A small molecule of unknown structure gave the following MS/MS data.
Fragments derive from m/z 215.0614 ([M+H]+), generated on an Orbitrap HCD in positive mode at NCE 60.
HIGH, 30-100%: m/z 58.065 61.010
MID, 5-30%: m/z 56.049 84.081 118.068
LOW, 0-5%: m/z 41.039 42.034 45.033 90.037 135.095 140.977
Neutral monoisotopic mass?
214.0541
Precursor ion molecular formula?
C5H16N2O3PS+
What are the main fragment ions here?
84.081 C5H10N+, 61.010 C2H5S+, 58.065 C3H8N+
Formula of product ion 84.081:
C5H10N+
Mass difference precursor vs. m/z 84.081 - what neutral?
H6NO3PS
Candidate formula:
C5H15N2O3PS
Ring/double-bond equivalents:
0
Classification:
Organophosphorus compounds > Organothiophosphorus compounds
functional_groups:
primary amine, secondary amine
What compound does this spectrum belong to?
amifostine
Canonical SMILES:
NCCCNCCSP(=O)(O)O
